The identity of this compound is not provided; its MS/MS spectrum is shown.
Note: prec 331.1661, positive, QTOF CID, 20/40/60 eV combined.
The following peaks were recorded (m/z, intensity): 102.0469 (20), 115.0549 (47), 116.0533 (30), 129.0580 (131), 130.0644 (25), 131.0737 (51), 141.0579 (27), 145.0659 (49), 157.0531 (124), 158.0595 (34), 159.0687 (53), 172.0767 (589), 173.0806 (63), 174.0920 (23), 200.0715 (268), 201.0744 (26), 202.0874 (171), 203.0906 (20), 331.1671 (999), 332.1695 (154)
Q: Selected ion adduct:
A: [M+H]+
Q: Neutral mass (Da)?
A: 330.1580
Q: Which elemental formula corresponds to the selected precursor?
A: C18H23N2O4+
Q: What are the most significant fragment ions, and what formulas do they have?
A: 202.0874 C12H12NO2+; 200.0715 C12H10NO2+; 172.0767 C11H10NO+
Q: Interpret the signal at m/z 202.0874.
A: C12H12NO2+
Q: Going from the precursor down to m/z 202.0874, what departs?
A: C6H11NO2
Q: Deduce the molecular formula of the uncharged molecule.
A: C18H22N2O4
Q: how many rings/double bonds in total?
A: 9
Q: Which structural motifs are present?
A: ester, amide, methoxy, benzene ring, pyridine
Q: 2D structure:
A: COC(=O)CCN(CC)C(=O)c1cc2cc(OC)ccc2nc1C
